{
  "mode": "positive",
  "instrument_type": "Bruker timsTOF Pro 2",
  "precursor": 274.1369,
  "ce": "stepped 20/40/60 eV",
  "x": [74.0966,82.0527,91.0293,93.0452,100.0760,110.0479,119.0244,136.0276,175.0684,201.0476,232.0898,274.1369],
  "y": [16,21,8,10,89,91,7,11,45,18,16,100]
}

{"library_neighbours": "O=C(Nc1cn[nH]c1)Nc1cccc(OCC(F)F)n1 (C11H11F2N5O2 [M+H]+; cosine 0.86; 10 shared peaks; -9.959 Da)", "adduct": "[M+H]+", "neutral_mass": "273.1289", "candidate_formulas": "C14H21ClFNO (+0.2 ppm), C9H18F3N3O3 (-1.5 ppm), C12H17F2N3O2 (+2.7 ppm), C11H22ClF2NO2 (-4.0 ppm), C17H20ClN (+4.4 ppm); 14 CHNOPSFCl formulas within 10 ppm", "formula": "C12H17F2N3O2", "fragments": "232.0898 C9H12F2N3O2+, 201.0476 C8H7F2N2O2+, 175.0684 C7H9F2N2O+, 136.0276 C6H4N2O2+, 110.0479 C5H6N2O+, 100.0760 C5H10NO+, 82.0527 C4H6N2+, 74.0966 C4H12N+", "smiles": "CC(C)N(C)C(=O)Nc1cccnc1OCC(F)F", "name": "1-[2-(2,2-difluoroethoxy)pyridin-3-yl]-3-methyl-3-(propan-2-yl)urea"}
